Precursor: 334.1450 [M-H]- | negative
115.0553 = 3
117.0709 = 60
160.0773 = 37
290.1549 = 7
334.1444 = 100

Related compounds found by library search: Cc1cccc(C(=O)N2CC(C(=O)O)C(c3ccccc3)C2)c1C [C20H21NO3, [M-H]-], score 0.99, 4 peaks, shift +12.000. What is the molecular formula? C21H21NO3. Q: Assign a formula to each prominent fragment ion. 290.1549 C20H20NO-; 160.0773 C10H10NO-; 117.0709 C9H9-; 115.0553 C9H7-. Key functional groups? carboxylic acid; amide; benzene ring; pyrrolidine. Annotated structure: O=C(O)C1CN(C(=O)c2cccc3c2CCC3)CC1c1ccccc1. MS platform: Bruker timsTOF Pro 2. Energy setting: stepped 20/40/60 eV. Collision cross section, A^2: 196.8.
